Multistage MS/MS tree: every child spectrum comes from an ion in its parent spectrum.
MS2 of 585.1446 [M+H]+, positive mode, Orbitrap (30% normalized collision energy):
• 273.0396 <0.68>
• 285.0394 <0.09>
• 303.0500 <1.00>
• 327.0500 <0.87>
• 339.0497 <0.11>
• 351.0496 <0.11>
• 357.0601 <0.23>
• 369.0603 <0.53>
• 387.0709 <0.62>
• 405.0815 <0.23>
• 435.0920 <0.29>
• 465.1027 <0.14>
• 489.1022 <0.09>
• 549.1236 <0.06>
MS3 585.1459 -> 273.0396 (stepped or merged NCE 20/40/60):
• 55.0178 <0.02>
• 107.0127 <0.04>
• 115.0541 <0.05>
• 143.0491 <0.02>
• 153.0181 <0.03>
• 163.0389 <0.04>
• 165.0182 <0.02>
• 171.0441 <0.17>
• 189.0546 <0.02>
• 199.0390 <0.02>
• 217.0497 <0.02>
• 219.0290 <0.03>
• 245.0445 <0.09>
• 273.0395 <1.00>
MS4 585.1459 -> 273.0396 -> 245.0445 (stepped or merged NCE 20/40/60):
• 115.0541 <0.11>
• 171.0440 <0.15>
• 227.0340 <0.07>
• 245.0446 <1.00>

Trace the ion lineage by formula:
C25H29O16+ -(C11H20O10)-> C14H9O6+ -(CO)-> C13H9O5+
Chemical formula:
C25H28O16
Name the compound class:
Organoheterocyclic compounds > Benzopyrans
Q: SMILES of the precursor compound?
O=c1c2cc(OC3OC(CO)C(O)C(O)C3O)c(O)cc2oc2cc(O)c(C3OC(CO)C(O)C(O)C3O)c(O)c12
Compound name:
Neomangiferin
